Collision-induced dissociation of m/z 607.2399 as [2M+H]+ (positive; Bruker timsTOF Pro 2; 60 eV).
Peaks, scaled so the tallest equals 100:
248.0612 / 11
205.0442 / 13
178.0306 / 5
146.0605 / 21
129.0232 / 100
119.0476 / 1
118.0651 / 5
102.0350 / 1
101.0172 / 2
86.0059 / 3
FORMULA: C14H17N5OS
SMILES: CC(C)(C)n1nnnc1SCCOc1cccc(C#N)c1
